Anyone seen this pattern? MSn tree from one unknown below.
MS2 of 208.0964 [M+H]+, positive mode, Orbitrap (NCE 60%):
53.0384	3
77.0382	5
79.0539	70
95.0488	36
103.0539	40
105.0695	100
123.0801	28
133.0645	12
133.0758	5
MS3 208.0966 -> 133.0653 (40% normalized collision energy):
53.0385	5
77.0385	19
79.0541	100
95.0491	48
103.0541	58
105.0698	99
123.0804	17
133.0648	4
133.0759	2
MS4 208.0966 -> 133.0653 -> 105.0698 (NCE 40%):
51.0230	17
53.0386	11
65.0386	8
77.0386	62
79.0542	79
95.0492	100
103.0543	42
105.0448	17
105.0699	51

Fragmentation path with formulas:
C11H14NO3+ -(C2H5NO2)-> C9H9O+ -(CO)-> C8H9+
{"formula": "C11H13NO3", "smiles": "Cc1cc(C)cc(C(=O)NCC(=O)O)c1", "name": "3,5-dimethylbenzoic acid glycine"}
